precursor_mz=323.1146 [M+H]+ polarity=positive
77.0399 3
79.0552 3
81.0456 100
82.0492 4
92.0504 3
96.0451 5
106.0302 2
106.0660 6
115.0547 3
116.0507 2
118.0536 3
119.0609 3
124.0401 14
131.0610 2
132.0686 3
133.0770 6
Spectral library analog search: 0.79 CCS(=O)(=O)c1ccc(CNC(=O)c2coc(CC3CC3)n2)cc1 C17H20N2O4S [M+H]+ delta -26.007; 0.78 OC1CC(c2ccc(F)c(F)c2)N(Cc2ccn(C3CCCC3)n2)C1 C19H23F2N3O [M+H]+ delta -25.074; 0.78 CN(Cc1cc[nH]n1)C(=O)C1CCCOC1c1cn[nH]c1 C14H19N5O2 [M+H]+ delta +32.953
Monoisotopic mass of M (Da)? 322.1066
Candidate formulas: C10H20ClN6O2P (-0.2 ppm), C17H14N4O3 (+2.3 ppm), C17H14F4N2 (-6.2 ppm); 62 CHNOPSFCl formulas within 10 ppm
Write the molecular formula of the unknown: C17H14N4O3
What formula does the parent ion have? C17H15N4O3+
MS2 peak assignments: 124.0401 C6H6NO2+, 106.0660 C7H8N+, 81.0456 C4H5N2+
Structure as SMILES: N#Cc1cccc(OCc2ccoc2C(=O)NCc2cc[nH]n2)c1
Library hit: 3-[(3-cyanophenoxy)methyl]-N-[(1H-pyrazol-3-yl)methyl]furan-2-carboxamide
Instrument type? Bruker timsTOF Pro 2
Which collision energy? 60 eV
Collision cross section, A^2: 168.2
